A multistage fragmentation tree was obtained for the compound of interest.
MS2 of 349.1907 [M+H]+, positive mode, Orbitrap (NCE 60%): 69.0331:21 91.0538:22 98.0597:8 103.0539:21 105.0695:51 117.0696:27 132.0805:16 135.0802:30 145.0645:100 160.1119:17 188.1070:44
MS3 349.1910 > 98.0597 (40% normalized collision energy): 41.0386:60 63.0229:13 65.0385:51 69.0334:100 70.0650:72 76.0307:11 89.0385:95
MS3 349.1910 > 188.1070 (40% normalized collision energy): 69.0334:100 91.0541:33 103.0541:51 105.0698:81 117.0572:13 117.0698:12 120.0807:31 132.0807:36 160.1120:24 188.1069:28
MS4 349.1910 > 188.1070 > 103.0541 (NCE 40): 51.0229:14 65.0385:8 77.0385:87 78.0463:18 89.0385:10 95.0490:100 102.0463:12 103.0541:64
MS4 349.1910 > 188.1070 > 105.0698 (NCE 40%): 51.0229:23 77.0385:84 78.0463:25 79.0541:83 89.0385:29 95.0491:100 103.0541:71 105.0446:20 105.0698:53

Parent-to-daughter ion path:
C22H25N2O2+ -(C17H17NO)-> C5H8NO+
C22H25N2O2+ -(C10H11NO)-> C12H14NO+ -(C4H7NO)-> C8H7+
C22H25N2O2+ -(C10H11NO)-> C12H14NO+ -(C4H5NO)-> C8H9+
- What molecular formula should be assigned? C22H24N2O2
- Canonical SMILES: c1(C(=O)NCc2ccc(CN3CCCC3=O)cc2)cccc2c1CCC2
